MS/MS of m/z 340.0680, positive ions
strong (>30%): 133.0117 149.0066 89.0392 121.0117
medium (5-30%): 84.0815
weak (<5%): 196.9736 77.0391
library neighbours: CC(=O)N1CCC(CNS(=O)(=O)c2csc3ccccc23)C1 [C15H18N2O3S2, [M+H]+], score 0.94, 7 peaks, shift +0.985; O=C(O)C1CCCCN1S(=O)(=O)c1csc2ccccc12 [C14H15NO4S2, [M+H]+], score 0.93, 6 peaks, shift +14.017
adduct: [M+H]+
neutral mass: 339.0599
formula: C15H17NO4S2
smiles: O=C(O)CC1CCCCN1S(=O)(=O)c1csc2ccccc12
instrument: Bruker timsTOF Pro 2
collision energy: 60 eV
ccs: 168.0
